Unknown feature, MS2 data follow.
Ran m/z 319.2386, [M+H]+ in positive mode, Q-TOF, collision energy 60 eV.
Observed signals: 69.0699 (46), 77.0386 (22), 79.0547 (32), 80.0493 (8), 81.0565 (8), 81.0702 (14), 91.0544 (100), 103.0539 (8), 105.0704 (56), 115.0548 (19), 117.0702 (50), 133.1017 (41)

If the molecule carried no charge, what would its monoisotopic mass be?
318.2307
What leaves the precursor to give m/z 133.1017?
C9H18N2O2
What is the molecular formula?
C19H30N2O2
Which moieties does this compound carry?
alcohol, urea, benzene ring
Identify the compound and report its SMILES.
CC(C)c1ccc(CCCNC(=O)N2CC(C(C)(C)O)C2)cc1
Any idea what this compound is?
3-(2-hydroxypropan-2-yl)-N-{3-[4-(propan-2-yl)phenyl]propyl}azetidine-1-carboxamide
